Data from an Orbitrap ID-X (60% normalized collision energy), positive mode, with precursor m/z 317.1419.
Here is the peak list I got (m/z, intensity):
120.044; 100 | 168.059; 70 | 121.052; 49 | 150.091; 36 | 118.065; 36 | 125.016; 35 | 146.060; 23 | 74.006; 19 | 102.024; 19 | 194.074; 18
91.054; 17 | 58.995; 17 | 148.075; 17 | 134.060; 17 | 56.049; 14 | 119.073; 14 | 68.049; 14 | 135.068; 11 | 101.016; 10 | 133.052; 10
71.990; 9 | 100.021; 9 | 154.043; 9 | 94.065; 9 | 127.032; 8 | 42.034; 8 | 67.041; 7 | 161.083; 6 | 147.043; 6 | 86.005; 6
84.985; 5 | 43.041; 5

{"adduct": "[M+H]+", "formula": "C16H20N4OS", "smiles": "COc1ccccc1N1CCN(c2nnc(C3CC3)s2)CC1"}
